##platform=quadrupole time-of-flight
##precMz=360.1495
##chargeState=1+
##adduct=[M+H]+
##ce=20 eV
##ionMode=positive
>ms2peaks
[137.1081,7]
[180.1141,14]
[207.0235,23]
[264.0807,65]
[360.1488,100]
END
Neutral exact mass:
359.1416
Formula, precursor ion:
C17H22N5O2S+
Main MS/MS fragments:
264.0807 C12H14N3O2S+; 180.1141 C9H14N3O+; 137.1081 C8H13N2+
Give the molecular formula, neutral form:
C17H21N5O2S
Structure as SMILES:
Cc1cc(C)n(CCCNC(=O)c2sc3ncn(C)c(=O)c3c2C)n1
